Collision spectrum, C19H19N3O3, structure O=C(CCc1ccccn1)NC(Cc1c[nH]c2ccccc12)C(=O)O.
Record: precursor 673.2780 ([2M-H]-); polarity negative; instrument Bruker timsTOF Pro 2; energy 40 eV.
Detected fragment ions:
203.0828; 19 = C11H11N2O2- | 207.0769; 10 = C10H11N2O3- | 292.1471; 4 = C18H18N3O- | 336.1363; 100 = C19H18N3O3-
